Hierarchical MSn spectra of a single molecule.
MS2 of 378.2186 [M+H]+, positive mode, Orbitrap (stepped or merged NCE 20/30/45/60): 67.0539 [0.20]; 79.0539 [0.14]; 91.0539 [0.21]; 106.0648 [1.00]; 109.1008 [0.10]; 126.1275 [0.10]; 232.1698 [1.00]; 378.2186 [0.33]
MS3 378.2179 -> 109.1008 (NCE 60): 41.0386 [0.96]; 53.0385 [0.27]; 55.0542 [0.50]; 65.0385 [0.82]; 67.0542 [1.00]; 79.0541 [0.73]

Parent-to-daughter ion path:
C23H28N3O2+ -(C15H15N3O2)-> C8H13+
Which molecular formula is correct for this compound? C23H27N3O2. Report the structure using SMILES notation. O=C(NC1CCCCCC1CO)C(c1ccccc1)n1cnc2ccccc21.
